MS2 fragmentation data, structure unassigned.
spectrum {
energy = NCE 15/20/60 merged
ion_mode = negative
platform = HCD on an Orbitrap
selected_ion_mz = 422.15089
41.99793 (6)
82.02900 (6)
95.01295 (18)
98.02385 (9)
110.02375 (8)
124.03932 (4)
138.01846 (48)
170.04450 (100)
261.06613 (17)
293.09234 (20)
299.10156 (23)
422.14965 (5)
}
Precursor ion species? [M-H]-
Molecular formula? C23H22FN3O4
functional_groups: ester, amide, lactam, methoxy, benzene ring, indole, aryl fluoride
Resolved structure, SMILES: COC(=O)C(Cc1c[nH]c2ccccc12)NC(=O)C1CC(=O)N(c2ccccc2F)C1
Known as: EiM08-09419
